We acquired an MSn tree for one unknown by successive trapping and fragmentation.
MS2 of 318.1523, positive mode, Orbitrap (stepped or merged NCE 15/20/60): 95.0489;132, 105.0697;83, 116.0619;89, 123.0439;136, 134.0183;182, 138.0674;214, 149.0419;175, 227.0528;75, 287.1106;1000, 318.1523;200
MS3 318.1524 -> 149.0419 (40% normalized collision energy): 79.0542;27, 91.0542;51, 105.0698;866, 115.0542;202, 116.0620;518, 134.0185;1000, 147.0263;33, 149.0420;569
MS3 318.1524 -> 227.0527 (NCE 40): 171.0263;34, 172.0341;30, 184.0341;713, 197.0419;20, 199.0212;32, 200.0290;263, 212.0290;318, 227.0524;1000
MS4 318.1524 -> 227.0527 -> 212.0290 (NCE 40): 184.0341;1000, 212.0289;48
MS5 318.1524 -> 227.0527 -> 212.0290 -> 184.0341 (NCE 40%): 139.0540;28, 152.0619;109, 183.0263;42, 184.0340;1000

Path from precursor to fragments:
C18H24NO2S+ -(C9H15NO2)-> C9H9S+
C18H24NO2S+ -(C4H13NO)-> C14H11OS+ -(CH3)-> C13H8OS+ -(CO)-> C12H8S+
Q: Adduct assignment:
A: [M+H]+
Q: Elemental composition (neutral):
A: C18H23NO2S
Q: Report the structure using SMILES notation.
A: O(C)c1ccc(Sc2ccccc2CC(C)NC)cc1OC
